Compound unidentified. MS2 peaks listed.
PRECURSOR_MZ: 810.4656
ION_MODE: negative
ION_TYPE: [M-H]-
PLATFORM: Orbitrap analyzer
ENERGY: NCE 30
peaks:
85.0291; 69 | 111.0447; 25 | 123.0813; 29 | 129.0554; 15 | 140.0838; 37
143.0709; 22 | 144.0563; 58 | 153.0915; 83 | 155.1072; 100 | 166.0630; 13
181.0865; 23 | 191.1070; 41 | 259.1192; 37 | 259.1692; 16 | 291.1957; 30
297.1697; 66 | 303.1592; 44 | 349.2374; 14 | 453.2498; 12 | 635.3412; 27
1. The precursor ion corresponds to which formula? C43H64N5O10-
2. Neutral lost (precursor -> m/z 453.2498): C19H27N5O2
3. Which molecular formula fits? C43H65N5O10
4. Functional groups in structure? lactone, ketone, alcohol, methoxy, tertiary amine, carbamate, pyridine
5. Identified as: Telithromycin
6. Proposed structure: CCC1OC(=O)C(C)C(=O)C(C)C(OC2OC(C)CC(N(C)C)C2O)C(C)(OC)CC(C)C(=O)C(C)C2N(CCCCn3cnc(-c4cccnc4)c3)C(=O)OC12C
